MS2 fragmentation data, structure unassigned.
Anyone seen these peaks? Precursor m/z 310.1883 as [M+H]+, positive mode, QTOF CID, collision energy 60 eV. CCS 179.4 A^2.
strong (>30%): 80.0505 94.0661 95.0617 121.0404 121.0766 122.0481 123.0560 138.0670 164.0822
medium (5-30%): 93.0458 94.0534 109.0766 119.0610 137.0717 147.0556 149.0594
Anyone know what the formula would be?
C14H23N5O3
Which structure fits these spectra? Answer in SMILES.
COCCn1nc(C)c(NC(=O)N2CCNC(=O)C2C)c1C
Identity:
N-[1-(2-methoxyethyl)-3,5-dimethyl-1H-pyrazol-4-yl]-2-methyl-3-oxopiperazine-1-carboxamide
